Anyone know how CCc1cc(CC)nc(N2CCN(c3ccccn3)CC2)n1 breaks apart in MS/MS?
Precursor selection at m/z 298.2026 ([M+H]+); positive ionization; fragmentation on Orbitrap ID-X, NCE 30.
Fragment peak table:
121.076[94]
147.092[9]
178.134[100]
204.150[4]
298.202[30]
